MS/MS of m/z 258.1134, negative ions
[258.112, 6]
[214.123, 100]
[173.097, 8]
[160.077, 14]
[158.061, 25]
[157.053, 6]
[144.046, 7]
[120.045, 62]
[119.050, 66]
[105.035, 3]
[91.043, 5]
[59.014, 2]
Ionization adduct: [M-H]-. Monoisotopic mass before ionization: 259.1208. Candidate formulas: C15H17NO3 (-0.6 ppm), C6H19FN5O3P (-1.1 ppm), C7H19ClFN5O2 (-1.8 ppm), C10H17F4NO2 (+4.4 ppm); 9 CHNOPSFCl formulas within 5 ppm. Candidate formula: C15H17NO3. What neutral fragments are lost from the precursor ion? CO2 (carbon dioxide) to 214.123. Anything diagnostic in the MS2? 59.014 = acetate or sugar cross-ring ion. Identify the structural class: Carboxylic acids and derivatives / Amino acids, peptides, and analogues. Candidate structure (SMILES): CC=CC=CC(CC(=O)O)Nc1ccc(C=O)cc1. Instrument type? Orbitrap ID-X, MSn scans merged into one pseudo-MS2. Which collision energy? stepped or merged NCE 15/20/40/60.
